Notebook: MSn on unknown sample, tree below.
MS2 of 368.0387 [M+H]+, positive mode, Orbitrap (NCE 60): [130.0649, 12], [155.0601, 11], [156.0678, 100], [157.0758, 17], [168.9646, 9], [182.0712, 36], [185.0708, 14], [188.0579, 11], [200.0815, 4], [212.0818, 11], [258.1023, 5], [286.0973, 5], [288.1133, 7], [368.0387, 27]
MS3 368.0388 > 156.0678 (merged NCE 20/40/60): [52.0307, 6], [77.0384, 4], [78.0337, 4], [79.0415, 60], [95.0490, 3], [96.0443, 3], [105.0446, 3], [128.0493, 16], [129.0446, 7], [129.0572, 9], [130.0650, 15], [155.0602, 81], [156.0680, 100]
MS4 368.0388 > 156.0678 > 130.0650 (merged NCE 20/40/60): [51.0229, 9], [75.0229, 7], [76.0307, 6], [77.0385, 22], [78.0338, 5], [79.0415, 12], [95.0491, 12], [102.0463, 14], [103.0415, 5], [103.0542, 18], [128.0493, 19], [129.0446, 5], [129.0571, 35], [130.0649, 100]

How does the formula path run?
C18H15BrN3O+ -(C8H7BrNO)-> C10H8N2+ -(CN)-> C9H8N+
Formula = C18H14BrN3O
Smiles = O=C(NCc1ccccc1Br)c1ccc(-c2cccnc2)nc1
Name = N-[(2-BROMOPHENYL)METHYL]-[2,3'-BIPYRIDINE]-5-CARBOXAMIDE
